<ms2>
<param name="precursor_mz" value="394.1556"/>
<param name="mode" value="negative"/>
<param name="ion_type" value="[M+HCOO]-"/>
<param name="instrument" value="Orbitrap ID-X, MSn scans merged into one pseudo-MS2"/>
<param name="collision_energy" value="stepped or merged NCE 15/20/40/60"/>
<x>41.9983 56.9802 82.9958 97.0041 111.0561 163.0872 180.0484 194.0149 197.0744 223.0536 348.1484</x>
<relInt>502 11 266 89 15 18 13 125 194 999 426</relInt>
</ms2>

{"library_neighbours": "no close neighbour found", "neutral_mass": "349.1572", "formula": "C16H23N5O2S", "neutral_losses": "CH2O2 (formic acid from the adduct) to 348.1484", "smiles": "CCCn1nccc1NC(=O)NC(CC)C(=O)NCc1cccs1"}
